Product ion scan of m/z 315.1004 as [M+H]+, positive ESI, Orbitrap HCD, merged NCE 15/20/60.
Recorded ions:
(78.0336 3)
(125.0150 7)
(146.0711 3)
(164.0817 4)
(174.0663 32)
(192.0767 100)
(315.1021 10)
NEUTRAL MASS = 314.0934
PRECURSOR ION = C16H16ClN4O+
FRAGMENTS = 174.0663 C9H8N3O+; 146.0711 C8H8N3+; 125.0150 C7H6Cl+
DIAGNOSTIC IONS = 125.0150 = chlorobenzyl
FORMULA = C16H15ClN4O
RDBE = 11
GROUPS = amide, benzene ring, pyrazole, pyrimidine, aryl chloride
SMILES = Cc1cc(C)n2ncc(C(=O)NCc3ccc(Cl)cc3)c2n1
